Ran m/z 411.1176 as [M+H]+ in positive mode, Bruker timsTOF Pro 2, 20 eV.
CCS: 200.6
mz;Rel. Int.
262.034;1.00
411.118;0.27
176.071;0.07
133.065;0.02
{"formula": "C22H19FN2O3S", "precursor_ion": "C22H20FN2O3S+", "groups": "amide, benzene ring, thiophene, aryl fluoride", "smiles": "Cc1cc(NC(=O)c2cccc(F)c2)sc1C(=O)N1CCOc2ccccc2C1"}
